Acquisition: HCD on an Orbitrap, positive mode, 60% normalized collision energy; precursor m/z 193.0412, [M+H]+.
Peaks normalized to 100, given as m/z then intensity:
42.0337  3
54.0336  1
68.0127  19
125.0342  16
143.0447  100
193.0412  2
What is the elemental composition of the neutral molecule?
C6H6F2N2O3
Output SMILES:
Cn1nc(C(=O)O)cc1OC(F)F
